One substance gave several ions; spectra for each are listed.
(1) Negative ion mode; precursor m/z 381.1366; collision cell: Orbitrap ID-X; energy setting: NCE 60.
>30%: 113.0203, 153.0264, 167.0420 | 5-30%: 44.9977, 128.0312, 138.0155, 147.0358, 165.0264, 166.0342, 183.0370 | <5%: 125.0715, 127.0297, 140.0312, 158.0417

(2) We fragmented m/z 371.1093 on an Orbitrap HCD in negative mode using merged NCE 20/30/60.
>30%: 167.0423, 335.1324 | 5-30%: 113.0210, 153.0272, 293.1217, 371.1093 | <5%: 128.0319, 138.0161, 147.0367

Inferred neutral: 336.1384 from 381.1366 as [M+HCOO]-, 336.1399 from 371.1093 as [M+Cl]-
1. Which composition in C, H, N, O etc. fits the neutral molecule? C16H18F2N4O2
2. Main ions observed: from the [M+Cl]- precursor, 335.1324 C16H17F2N4O2-; 293.1217 C14H15F2N4O-; 167.0423 C8H5F2N2-; 153.0272 C7H3F2N2-
3. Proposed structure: CC(=O)N1CCC(NC(=O)Cn2cnc3cc(F)c(F)cc32)CC1
